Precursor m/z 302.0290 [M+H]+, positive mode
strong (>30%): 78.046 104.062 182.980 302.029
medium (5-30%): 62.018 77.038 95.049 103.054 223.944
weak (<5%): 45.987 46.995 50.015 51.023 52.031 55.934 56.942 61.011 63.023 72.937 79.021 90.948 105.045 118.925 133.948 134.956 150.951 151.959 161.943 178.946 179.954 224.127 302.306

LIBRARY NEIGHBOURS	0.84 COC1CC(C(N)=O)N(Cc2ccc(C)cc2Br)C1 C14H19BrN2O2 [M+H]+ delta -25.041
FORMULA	C14H12BrN3
FRAGMENTS	182.980 C8H8Br+; 104.062 C8H8+; 103.054 C8H7+; 78.046 C6H6+; 77.038 C6H5+
DIAGNOSTIC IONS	77.038 = phenyl
SMILES	N#Cc1cccnc1NCCc1ccc(Br)cc1
INSTRUMENT	Orbitrap ID-X, MSn scans merged into one pseudo-MS2
COLLISION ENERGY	merged NCE 15/20/30/40/60
